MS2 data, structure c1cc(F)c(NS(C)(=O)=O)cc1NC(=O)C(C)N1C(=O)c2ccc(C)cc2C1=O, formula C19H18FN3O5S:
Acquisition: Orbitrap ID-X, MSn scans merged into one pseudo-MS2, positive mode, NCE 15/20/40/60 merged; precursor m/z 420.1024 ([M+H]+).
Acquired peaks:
63.0229 [90], 65.0385 [57], 89.0385 [294] C7H5+, 91.0542 [46] C7H7+, 105.0698 [50] C8H9+, 115.0542 [172], 116.0495 [369] C8H6N+, 119.0492 [30] C8H7O+, 134.0600 [25] C8H8NO+, 143.0492 [332] C10H7O+, 144.0444 [477] C9H6NO+, 147.0441 [46] C9H7O2+, 161.0597 [369], 188.0707 [999] C11H10NO2+, 216.0660 [27] C12H10NO3+
